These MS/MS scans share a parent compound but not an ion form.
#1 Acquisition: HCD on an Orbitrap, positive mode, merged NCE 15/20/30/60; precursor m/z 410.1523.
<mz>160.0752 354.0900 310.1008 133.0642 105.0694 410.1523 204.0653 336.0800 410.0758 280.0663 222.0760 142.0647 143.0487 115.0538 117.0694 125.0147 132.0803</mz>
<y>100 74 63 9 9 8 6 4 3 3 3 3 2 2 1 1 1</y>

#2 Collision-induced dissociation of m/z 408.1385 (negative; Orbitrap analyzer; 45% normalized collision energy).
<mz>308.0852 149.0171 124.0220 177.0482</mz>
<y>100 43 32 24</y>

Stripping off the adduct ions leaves 409.1450 from 410.1523 as [M+H]+; 409.1458 from 408.1385 as [M-H]-.
1. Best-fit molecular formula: C22H23N3O3S
2. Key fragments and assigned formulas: from the [M+H]+ precursor, 354.0900 C18H16N3O3S+; 310.1008 C17H16N3OS+; 160.0752 C10H10NO+; 133.0642 C9H9O+; 105.0694 C8H9+
3. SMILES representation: c1cc2c(c(C(=O)Nc3nc4ccccc4s3)c1)CN(C(=O)OC(C)(C)C)CC2
